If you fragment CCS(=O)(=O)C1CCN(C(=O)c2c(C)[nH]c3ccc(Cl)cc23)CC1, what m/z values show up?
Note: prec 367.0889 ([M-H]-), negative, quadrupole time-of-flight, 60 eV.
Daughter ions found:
| m/z | rel. int. | ion |
|---|---|---|
| 273.0800 | 405 | C15H14ClN2O- |
| 259.0647 | 710 | C14H12ClN2O- |
| 219.0333 | 905 | C11H8ClN2O- |
| 217.0179 | 846 | C11H6ClN2O- |
| 205.0166 | 188 | C10H6ClN2O- |
| 191.0150 | 401 |  |
| 163.0193 | 999 |  |
| 93.0008 | 167 | C2H5O2S- |
Collision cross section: 185.0
